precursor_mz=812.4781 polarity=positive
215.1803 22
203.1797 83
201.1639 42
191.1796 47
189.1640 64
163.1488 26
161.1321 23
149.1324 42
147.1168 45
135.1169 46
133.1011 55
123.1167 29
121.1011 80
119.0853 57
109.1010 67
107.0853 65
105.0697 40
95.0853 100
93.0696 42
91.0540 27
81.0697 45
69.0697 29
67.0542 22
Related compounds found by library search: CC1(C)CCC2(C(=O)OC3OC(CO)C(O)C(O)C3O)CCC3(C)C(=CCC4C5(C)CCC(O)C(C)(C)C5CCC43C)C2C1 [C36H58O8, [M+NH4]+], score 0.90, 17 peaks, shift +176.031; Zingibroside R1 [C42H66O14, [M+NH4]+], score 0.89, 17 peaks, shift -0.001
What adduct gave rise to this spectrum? [M+NH4]+
Neutral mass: 794.4453
Molecular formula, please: C42H66O14
PRECURSOR_FORMULA: C42H70NO14+
Identify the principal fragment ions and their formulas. 203.1797 C15H23+, 189.1640 C14H21+, 133.1011 C10H13+, 121.1011 C9H13+, 119.0853 C9H11+, 109.1010 C8H13+, 107.0853 C8H11+, 95.0853 C7H11+
Assign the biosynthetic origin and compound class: Terpenoids > Triterpenoids
Functional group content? carboxylic acid, ester, alcohol, glycoside
Top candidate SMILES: CC1(C)CCC2(C(=O)OC3OC(CO)C(O)C(O)C3O)CCC3(C)C(=CCC4C5(C)CCC(OC6OC(C(=O)O)C(O)C(O)C6O)C(C)(C)C5CCC43C)C2C1
Chemical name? Wedelin
Known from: Panax japonicus, Chenopodium quinoa and others
Which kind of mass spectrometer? Orbitrap ID-X
Energy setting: 60% (normalized)
